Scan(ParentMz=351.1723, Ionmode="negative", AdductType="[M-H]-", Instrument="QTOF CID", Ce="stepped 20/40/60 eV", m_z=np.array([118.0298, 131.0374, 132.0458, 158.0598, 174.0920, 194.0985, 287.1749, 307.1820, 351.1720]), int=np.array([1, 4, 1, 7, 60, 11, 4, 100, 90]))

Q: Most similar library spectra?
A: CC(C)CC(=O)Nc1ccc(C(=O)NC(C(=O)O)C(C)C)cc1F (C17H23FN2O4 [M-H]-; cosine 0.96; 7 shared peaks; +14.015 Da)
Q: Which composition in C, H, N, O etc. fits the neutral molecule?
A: C18H25FN2O4
Q: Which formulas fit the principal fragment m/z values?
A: 307.1820 C17H24FN2O2-, 287.1749 C17H23N2O2-, 194.0985 C11H13FNO-, 174.0920 C11H12NO-, 158.0598 C10H8NO-, 131.0374 C8H5NO-
Q: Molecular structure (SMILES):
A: CC(C)CC(=O)Nc1ccc(C(=O)NC(CC(C)C)C(=O)O)cc1F
